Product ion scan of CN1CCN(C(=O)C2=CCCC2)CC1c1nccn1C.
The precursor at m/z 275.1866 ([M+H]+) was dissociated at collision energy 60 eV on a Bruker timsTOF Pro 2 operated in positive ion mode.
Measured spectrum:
strong (>30%): 83.060 [C4H7N2+] 95.049 [C6H7O+]
medium (5-30%): 65.039 [C5H5+] 67.054 [C5H7+] 98.084 [C5H10N2+] 136.099 [C8H12N2+]
weak (<5%): 97.076 [C5H9N2+] 121.077 [C7H9N2+] 135.092 [C8H11N2+]
